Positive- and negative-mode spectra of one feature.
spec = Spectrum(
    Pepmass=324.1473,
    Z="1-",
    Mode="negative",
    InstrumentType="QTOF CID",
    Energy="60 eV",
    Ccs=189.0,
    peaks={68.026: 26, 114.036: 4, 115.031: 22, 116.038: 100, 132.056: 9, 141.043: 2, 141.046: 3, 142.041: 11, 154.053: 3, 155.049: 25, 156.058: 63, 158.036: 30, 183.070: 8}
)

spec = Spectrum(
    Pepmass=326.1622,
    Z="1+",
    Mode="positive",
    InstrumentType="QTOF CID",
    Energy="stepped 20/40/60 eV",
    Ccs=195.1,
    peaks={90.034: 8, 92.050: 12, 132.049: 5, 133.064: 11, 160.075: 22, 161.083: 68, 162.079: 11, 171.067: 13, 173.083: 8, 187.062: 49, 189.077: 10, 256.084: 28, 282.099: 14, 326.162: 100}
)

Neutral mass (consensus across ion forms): 325.1546 from 324.1473 as [M-H]-, 325.1549 from 326.1622 as [M+H]+
What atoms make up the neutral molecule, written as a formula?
C17H19N5O2
Which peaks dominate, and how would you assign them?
from the [M-H]- precursor, 142.041 C8H4N3-; 116.038 C7H4N2-; 115.031 C7H3N2-; 114.036 C8H4N-; 68.026 C2H2N3-
Give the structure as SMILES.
CCC(CC)c1cc(C(=O)Nc2cccc(-n3cnnc3)c2)on1
